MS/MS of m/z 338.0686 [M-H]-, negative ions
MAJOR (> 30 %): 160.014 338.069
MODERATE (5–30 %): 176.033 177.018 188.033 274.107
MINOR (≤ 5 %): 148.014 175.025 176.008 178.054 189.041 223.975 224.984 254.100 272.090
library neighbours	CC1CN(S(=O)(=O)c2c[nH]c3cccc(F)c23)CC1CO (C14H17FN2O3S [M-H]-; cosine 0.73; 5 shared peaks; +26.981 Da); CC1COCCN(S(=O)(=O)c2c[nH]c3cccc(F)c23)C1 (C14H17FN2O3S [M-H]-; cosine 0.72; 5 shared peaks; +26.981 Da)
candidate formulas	C13H16F3NO4S (+2.0 ppm), C11H13N7O4S (+2.7 ppm), C9H19ClFNO9 (+7.8 ppm); 88 CHNOPSFCl formulas within 10 ppm
formula	C13H16F3NO4S
fragments	160.014 C7H3F3O-
smiles	O=S(=O)(NCC1CCCOC1)c1cc(O)cc(C(F)(F)F)c1
name	3-hydroxy-N-[(oxan-3-yl)methyl]-5-(trifluoromethyl)benzene-1-sulfonamide
instrument	Bruker timsTOF Pro 2
collision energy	40 eV
ccs	170.9
